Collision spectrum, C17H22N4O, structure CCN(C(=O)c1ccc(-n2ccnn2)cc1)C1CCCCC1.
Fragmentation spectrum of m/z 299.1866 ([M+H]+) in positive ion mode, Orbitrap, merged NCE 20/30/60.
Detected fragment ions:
HIGH, above 30% of base peak: 144.0442, 189.1023 | MID, 5-30%: 55.0541, 91.0539, 116.0491, 118.0650, 271.1806, 299.1868
